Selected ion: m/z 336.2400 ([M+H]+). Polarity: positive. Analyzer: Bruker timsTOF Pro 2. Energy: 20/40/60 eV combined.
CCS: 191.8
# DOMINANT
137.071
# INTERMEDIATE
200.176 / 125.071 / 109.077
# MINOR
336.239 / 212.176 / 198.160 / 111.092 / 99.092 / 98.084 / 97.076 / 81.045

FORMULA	C17H29N5O2
SMILES	CCC(C)NC(=O)CN1CCN(Cc2cnc3n2CCOC3)CC1
